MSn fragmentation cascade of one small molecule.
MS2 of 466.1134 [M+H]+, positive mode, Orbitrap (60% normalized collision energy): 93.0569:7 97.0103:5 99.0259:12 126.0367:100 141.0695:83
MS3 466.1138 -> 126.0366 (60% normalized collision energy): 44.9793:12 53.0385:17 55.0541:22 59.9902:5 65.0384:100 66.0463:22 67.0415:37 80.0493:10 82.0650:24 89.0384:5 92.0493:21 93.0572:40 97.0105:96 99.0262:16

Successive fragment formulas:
C25H24NO4S2+ -(C19H16O4S)-> C6H8NS+
Q: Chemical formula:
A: C25H23NO4S2
Q: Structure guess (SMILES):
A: COc1ccc(S(=O)(=O)C(CNC(=O)Cc2cccc3ccccc23)c2cccs2)cc1
